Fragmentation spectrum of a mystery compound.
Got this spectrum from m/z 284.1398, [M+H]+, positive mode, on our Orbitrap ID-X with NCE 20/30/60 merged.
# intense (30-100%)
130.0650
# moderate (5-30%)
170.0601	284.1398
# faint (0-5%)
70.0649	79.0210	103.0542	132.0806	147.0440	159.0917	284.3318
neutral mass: 283.1321
precursor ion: C16H18N3O2+
fragments: 170.0601 C11H8NO+, 132.0806 C9H10N+, 130.0650 C9H8N+
diagnostic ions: 159.0917 = tryptophan immonium; 130.0650 = indolylmethyl (quinolinium); 70.0649 = pyrrolinium (proline/pyrrolidine immonium)
formula: C16H17N3O2
rdbe: 10
class: Carboxylic acids and derivatives / Amino acids, peptides, and analogues
groups: lactam; benzene ring; indole; piperazine; pyrrolidine
smiles: O=C1NC(Cc2c[nH]c3ccccc23)C(=O)N2CCCC12
